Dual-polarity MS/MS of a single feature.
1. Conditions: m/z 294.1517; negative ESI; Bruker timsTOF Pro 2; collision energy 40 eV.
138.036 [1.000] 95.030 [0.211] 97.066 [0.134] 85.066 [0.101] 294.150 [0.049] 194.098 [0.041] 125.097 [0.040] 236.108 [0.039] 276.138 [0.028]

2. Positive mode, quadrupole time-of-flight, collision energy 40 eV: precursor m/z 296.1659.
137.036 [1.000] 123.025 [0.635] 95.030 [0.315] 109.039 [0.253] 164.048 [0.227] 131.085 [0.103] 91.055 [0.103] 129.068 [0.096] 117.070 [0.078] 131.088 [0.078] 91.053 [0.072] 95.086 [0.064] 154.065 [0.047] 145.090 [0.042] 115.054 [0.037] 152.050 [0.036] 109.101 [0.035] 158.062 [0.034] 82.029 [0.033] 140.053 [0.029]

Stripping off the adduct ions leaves 295.1590 from 294.1517 as [M-H]-, 295.1586 from 296.1659 as [M+H]+.
Elemental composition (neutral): C16H22FNO3
Peak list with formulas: from the [M-H]- precursor, 194.098 C11H13FNO-; 138.036 C7H5FNO-; 97.066 C6H9O-; 95.030 C6H4F-; 85.066 C5H9O-
Resolved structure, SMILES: CC(C)(CNC(=O)c1cccc(F)c1)C1(O)CCOCC1
